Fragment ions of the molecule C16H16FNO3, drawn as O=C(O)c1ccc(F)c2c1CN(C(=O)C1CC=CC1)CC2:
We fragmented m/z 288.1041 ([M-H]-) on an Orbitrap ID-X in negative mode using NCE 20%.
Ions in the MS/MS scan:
41.9981 = 3; 92.0501 = 3; 148.0563 = 4; 174.0555 = 3; 176.0511 = 5; 177.0590 = 4; 196.0761 = 3; 215.0745 = 3; 224.1074 = 5; 244.1137 = 82; 268.0974 = 9; 288.1036 = 100
